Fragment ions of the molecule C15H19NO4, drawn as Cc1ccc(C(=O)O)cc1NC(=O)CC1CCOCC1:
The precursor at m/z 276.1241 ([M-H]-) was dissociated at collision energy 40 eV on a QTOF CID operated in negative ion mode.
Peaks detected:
BIG PEAKS, over 30%: [106.0662 [C7H8N-]; 112.0767 [C6H10NO-]; 142.0871 [C7H12NO2-]]
MID-SIZE PEAKS, 5 to 30%: [95.0498 [C6H7O-]; 132.0450 [C8H6NO-]; 232.1343 [C14H18NO2-]]
SMALL PEAKS, up to 5%: [125.0614 [C7H9O2-]; 150.0551 [C8H8NO2-]]
